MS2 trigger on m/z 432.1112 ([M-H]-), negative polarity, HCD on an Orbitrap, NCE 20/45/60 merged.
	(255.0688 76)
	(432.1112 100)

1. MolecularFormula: C24H20ClN3O3
2. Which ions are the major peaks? 255.0688 C15H12ClN2-
3. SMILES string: O=C(CCc1c(-c2ccc(Cl)cc2)nc2ccccn12)NCc1ccc2c(c1)OCO2
4. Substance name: N-[(2H-1,3-BENZODIOXOL-5-YL)METHYL]-3-[2-(4-CHLOROPHENYL)IMIDAZO[1,2-A]PYRIDIN-3-YL]PROPANAMIDE
